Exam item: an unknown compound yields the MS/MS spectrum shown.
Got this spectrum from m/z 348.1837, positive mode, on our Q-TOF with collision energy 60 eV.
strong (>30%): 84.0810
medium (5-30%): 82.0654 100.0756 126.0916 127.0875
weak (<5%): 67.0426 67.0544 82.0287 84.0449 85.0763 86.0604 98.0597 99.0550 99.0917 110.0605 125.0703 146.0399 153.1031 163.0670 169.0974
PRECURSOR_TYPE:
[M+H]+
Exact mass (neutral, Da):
347.1758
Molecular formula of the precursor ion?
C17H23FN5O2+
Major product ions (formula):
163.0670 C9H8FN2+, 127.0875 C6H11N2O+, 126.0916 C7H12NO+, 110.0605 C6H8NO+, 100.0756 C5H10NO+, 84.0810 C5H10N+, 84.0449 C4H6NO+, 82.0654 C5H8N+
Fragment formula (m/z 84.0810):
C5H10N+
Which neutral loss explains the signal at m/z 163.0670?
C8H15N3O2
Are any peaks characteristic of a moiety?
84.0810 = tetrahydropyridinium (piperidine type)
Give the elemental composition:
C17H22FN5O2
Ring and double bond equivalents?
9
Which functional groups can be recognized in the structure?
amide; aniline nitrogen; nitrile; urea; benzene ring; piperidine; aryl fluoride
Best-matching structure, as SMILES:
CC(=O)NC1CCCN(C(=O)NCCNc2cccc(F)c2C#N)C1
Identify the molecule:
N-{2-[(2-cyano-3-fluorophenyl)amino]ethyl}-3-acetamidopiperidine-1-carboxamide
